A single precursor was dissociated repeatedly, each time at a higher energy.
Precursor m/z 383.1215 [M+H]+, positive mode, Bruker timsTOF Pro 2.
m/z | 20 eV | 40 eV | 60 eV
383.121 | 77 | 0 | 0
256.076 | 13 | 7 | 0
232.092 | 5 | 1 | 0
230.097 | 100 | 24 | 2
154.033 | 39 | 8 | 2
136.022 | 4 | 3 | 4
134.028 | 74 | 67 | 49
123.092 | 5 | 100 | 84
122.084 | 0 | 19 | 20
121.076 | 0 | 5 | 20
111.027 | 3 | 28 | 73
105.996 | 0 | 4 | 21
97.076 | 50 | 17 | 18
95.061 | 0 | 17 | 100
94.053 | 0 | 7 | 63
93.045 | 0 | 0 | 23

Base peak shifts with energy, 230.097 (C9H16N3O2S+) first, then 95.061 (C5H7N2+) at the top of the ramp.
Fragments: 256.076 C10H14N3O3S+, 230.097 C9H16N3O2S+, 154.033 C7H8NOS+, 134.028 C4H8NO2S+, 123.092 C7H11N2+, 122.084 C7H10N2+, 121.076 C7H9N2+, 111.027 C6H7S+
Formula: C16H22N4O3S2
Smiles: CCn1cc(C2CS(=O)(=O)CCN2C(=O)NCCc2ccsc2)cn1
